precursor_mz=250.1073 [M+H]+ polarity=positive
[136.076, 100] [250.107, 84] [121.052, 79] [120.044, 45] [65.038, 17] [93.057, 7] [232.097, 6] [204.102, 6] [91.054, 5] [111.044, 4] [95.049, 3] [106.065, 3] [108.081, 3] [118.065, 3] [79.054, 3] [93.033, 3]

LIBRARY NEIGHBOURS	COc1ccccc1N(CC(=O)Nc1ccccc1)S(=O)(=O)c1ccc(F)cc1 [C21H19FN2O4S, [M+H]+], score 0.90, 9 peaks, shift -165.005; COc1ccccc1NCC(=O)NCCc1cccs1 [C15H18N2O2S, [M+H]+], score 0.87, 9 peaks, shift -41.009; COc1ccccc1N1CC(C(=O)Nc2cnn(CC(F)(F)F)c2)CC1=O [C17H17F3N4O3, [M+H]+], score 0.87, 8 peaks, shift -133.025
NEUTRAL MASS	249.1001
FORMULA	C13H15NO4
NAME	1-(2-methoxyphenyl)-6-oxopiperidine-3-carboxylic acid
SMILES	COc1ccccc1N1CC(C(=O)O)CCC1=O
INSTRUMENT	Orbitrap ID-X, MSn scans merged into one pseudo-MS2
COLLISION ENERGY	merged NCE 20/30/40/45/60
